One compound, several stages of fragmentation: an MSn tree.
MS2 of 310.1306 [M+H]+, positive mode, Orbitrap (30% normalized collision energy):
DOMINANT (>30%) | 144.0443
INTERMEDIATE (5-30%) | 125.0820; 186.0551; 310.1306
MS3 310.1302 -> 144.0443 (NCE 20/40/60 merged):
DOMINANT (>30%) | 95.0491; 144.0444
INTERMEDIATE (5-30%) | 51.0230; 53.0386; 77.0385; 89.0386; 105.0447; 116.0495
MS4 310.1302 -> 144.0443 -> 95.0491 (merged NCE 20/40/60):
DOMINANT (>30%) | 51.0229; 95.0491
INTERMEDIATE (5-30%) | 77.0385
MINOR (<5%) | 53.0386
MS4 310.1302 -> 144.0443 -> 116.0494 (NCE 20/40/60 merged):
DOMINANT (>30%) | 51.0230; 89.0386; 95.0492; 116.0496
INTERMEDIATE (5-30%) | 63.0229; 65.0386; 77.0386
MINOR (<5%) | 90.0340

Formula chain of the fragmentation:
C16H16N5O2+ -(C7H10N4O)-> C9H6NO+ -(CO)-> C8H6N+
FORMULA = C16H15N5O2
SMILES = Cc1onc(-c2ccccc2)c1C(=O)Nc1nncn1C1CC1
